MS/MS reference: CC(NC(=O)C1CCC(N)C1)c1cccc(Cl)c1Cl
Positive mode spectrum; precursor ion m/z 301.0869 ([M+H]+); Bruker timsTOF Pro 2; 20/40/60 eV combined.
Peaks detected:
30-100%: 112.077 [C6H10NO+] 172.993 [C8H7Cl2+] 301.088 [C14H19Cl2N2O+] | 5-30%: 84.081 [C5H10N+] 101.039 [C8H5+] 102.047 [C8H6+] 137.016 [C8H6Cl+] 190.019 [C8H10Cl2N+] 284.061 [C14H16Cl2NO+]
CCS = 172.1
